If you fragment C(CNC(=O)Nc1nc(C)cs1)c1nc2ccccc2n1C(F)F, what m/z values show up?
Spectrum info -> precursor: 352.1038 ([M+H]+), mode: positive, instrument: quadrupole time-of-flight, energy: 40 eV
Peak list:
up to 5%	114.001	119.061
5 to 30%	115.033	145.077	172.088	182.066	195.074	212.100	218.073
over 30%	141.012	183.074	238.080
